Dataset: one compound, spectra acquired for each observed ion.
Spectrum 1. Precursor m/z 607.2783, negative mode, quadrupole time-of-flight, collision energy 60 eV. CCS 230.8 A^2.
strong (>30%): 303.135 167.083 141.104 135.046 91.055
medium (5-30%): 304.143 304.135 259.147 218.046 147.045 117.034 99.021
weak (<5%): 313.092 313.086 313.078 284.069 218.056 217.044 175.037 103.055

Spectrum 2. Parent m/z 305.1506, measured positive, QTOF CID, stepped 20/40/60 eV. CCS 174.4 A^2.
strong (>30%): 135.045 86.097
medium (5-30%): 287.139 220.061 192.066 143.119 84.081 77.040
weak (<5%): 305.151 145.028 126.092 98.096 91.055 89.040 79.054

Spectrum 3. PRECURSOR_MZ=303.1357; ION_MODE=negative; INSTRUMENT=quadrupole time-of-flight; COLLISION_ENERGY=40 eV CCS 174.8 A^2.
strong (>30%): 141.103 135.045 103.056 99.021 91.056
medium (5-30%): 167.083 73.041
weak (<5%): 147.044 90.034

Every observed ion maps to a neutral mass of 304.1428 from 607.2783 as [2M-H]-, 304.1433 from 305.1506 as [M+H]+, 304.1430 from 303.1357 as [M-H]-.
Which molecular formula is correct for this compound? C16H20N2O4. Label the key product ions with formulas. from the [2M-H]- precursor, 303.135 C16H19N2O4-; 167.083 C8H11N2O2-; 141.104 C7H13N2O-; 135.046 C8H7O2-; 91.055 C7H7-. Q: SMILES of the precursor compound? O=C(Cc1cccc(C(=O)O)c1)NCC(=O)N1CCCCC1. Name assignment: 3-({[2-oxo-2-(piperidin-1-yl)ethyl]carbamoyl}methyl)benzoic acid.
